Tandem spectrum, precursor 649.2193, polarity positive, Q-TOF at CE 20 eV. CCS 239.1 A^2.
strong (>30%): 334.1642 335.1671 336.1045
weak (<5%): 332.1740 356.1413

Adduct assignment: [2M+Na]+. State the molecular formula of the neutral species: C15H20FNO3S. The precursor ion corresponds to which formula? C30H40F2N2NaO6S2+.
